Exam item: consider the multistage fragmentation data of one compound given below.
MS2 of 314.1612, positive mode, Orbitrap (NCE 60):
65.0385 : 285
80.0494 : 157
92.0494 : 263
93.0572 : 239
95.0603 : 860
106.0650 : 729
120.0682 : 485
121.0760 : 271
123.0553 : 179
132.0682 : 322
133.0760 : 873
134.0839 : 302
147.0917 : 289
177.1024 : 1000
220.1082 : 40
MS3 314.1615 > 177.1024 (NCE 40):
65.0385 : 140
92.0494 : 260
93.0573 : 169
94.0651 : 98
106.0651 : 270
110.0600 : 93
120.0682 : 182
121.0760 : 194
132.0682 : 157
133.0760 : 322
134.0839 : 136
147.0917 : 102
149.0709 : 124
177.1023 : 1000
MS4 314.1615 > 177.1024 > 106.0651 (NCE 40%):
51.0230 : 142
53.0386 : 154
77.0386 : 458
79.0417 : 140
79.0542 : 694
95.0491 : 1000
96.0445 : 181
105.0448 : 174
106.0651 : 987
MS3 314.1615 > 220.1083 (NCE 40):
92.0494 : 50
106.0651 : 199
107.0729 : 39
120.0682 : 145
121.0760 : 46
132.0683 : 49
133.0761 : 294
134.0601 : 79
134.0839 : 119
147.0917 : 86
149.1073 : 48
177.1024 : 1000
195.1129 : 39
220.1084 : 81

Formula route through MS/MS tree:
C16H20N5O2+ -(C6H7N3O)-> C10H13N2O+
C16H20N5O2+ -(C5H6N2)-> C11H14N3O2+
1. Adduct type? [M+H]+
2. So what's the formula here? C16H19N5O2
3. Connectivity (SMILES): Cc1cc(C(=O)NCc2cccc(N3CCOCC3)n2)cnn1
